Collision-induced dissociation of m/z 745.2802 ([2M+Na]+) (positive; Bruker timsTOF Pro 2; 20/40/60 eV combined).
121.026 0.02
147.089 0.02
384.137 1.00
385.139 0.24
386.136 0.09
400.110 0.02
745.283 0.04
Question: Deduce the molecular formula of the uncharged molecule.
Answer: C18H23N3O3S
Question: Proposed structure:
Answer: O=S(=O)(Nc1nnc(CC2CCCC2)o1)c1ccc2c(c1)CCCC2
